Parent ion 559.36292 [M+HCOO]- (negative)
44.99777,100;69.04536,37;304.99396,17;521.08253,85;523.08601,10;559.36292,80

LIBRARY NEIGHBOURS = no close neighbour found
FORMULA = C32H50O5
FRAGMENTS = 44.99777 CHO2-
CLASS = Prenol lipids / Triterpenoids
NAME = Alisol B 23-acetate
SMILES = C1(C)(C)C(=O)CCC2(C)C1CCC1(C)C2C(O)CC2=C(C(C)CC(OC(C)=O)C3OC3(C)C)CCC21C
MAIN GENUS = Alisma
INSTRUMENT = Orbitrap ID-X
COLLISION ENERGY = merged NCE 15/20/60
